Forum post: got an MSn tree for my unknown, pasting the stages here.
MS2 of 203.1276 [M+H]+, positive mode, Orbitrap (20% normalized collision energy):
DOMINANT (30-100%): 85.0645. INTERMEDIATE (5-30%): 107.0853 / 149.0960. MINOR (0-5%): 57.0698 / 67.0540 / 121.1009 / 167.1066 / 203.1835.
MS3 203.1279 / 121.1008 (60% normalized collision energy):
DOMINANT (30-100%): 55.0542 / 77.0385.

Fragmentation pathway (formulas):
C10H19O4+, minus CH6O4 gives C9H13+
FORMULA: C10H18O4
SMILES: CC(O)CCC(O)CC1CCC(=O)O1
